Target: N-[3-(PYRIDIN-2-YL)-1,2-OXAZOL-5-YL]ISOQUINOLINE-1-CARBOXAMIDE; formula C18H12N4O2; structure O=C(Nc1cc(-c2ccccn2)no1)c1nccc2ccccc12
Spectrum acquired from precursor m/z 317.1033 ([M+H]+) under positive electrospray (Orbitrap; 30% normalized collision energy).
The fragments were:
n	MZ	Relative
1	96.0443	0.11
2	107.0603	0.04
3	117.0446	0.03
4	119.0603	0.03
5	121.0396	0.07
6	128.0495	0.06
7	145.0396	0.52
8	146.0600	1.00
9	155.0603	0.03
10	156.0444	0.04
11	173.0711	0.29
12	174.0551	0.66
13	199.0503	0.11
14	300.0770	0.04
15	317.1032	0.10
